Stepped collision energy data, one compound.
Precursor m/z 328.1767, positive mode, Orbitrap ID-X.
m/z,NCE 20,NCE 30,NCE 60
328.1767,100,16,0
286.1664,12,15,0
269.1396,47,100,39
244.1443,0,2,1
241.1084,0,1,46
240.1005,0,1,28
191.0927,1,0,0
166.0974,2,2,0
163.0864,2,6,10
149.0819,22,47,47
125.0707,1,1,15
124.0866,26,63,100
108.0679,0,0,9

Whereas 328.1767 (C17H22N5O2+) is the most intense fragment under gentle conditions, 124.0866 (C6H10N3+) prevails under harsh ones.
1. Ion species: [M+H]+
2. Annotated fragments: 286.1664 C15H20N5O+, 269.1396 C15H17N4O+, 241.1084 C13H13N4O+, 163.0864 C9H11N2O+, 149.0819 C7H9N4+, 124.0866 C6H10N3+
3. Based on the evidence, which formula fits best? C17H21N5O2
4. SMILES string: CCOc1ccc(NC(=NC(C)=O)Nc2nc(C)cc(C)n2)cc1
